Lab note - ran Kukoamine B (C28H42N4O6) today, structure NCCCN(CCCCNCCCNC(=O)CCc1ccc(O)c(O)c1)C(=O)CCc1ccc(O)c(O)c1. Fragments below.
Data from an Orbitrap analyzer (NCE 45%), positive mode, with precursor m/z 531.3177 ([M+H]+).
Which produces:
above 30% of base peak | 222.112
5-30% | 293.186	165.054
below 5% | 112.112	129.138	123.044
